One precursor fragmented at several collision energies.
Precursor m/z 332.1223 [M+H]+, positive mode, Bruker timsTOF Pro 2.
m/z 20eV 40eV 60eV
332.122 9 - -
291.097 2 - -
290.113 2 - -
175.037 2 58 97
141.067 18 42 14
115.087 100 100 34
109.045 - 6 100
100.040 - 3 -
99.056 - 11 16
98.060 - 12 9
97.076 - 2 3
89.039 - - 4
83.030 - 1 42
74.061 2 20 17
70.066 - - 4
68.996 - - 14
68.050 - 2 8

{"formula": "C14H16F3N3O3", "smiles": "CC(=O)NC1CN(C(=O)NCc2cccc(OC(F)(F)F)c2)C1"}
